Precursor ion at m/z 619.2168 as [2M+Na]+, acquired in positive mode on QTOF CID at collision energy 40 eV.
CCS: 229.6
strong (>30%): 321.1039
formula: C14H16F2N2O3
rdbe: 7
